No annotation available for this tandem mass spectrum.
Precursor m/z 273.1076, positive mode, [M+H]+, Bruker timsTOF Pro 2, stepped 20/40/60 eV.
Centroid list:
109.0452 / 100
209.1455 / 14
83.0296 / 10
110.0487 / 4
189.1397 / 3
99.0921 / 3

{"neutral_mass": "272.0995", "precursor_ion": "C12H18FN2O2S+", "fragments": "109.0452 C7H6F+; 99.0921 C5H11N2+", "diagnostic_ions": "109.0452 = fluorobenzyl", "formula": "C12H17FN2O2S", "rdbe": "5", "groups": "secondary amine, sulfonamide, benzene ring, piperazine, aryl fluoride", "smiles": "CC1CN(S(=O)(=O)Cc2ccc(F)cc2)CCN1"}
